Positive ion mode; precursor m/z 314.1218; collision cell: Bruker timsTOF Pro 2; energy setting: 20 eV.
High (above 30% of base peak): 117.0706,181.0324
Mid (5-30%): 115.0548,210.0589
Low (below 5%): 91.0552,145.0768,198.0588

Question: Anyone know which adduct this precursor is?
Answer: [M+H]+
Question: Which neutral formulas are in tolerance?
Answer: C18H19NO2S (+2.8 ppm), C12H22Cl2FN3O (+6.8 ppm), C15H15N5O3 (-9.5 ppm); 41 CHNOPSFCl formulas within 10 ppm
Question: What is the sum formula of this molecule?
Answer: C18H19NO2S
Question: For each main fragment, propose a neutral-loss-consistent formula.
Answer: 210.0589 C10H12NO2S+, 198.0588 C9H12NO2S+, 181.0324 C9H9O2S+, 117.0706 C9H9+, 115.0548 C9H7+
Question: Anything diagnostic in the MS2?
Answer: 91.0552 = benzyl/tropylium
Question: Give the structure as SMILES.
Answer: O=S(=O)(NCC1Cc2ccccc21)c1ccc2c(c1)CCC2
